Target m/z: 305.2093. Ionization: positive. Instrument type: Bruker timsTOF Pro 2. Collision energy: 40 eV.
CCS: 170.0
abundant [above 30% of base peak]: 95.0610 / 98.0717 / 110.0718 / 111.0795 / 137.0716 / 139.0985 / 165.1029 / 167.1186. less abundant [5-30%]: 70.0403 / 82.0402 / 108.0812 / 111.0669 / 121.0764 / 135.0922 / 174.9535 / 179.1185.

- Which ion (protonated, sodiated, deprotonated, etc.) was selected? [M+H]+
- Neutral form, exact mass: 304.2012
- Identify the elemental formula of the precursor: C15H25N6O+
- Which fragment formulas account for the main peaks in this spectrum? 167.1186 C9H15N2O+, 165.1029 C9H13N2O+, 139.0985 C6H11N4+, 98.0717 C4H8N3+, 95.0610 C5H7N2+
- Peak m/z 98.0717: C4H8N3+
- Assign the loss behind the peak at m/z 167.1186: C6H10N4
- What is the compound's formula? C15H24N6O
- Degree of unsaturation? 7
- Present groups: secondary amine; pyrazole
- What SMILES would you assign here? CCn1nncc1CNCC1CCCOC1c1cnn(C)c1
- Known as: [(1-ethyl-1H-1,2,3-triazol-5-yl)methyl]({[(2R,3S)-2-(1-methyl-1H-pyrazol-4-yl)oxan-3-yl]methyl})amine
